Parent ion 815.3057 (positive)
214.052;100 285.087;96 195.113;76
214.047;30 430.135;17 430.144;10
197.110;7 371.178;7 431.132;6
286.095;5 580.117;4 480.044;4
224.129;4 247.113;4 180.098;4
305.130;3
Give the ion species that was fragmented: [2M+H]+
Neutral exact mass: 407.1481
Write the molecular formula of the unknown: C22H21N3O5
Structure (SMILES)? COc1ccc(NC(=O)C(C)NC(=O)c2ccccc2NC(=O)c2ccco2)cc1
Instrument: Bruker timsTOF Pro 2
Which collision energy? 40 eV
CCS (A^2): 267.2
